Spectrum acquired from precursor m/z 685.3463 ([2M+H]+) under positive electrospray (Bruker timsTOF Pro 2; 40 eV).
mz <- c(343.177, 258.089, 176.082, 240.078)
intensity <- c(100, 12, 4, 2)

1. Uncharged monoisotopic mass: 342.1692
2. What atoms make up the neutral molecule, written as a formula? C18H22N4O3
3. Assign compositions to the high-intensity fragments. 343.177 C18H23N4O3+, 258.089 C13H12N3O3+, 176.082 C9H10N3O+
4. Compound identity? 1-(2-methylpropyl)-5-oxo-N-[(4-oxo-3,4-dihydroquinazolin-2-yl)methyl]pyrrolidine-3-carboxamide
5. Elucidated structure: CC(C)CN1CC(C(=O)NCc2nc3ccccc3c(=O)[nH]2)CC1=O
